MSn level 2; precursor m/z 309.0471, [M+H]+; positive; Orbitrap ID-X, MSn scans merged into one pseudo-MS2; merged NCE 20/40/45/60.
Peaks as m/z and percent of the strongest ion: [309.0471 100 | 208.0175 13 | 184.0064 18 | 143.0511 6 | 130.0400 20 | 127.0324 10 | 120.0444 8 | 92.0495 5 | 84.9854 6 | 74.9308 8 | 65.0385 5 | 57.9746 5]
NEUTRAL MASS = 308.0402
PRECURSOR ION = C12H13N4O2S2+
FRAGMENTS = 143.0511 C5H9N3S+; 127.0324 C5H7N2S+; 84.9854 C2HN2S+
FORMULA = C12H12N4O2S2
RDBE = 9
GROUPS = sulfonamide; benzene ring
SMILES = CCCc1nnc(NC2=NS(=O)(=O)c3ccccc32)s1
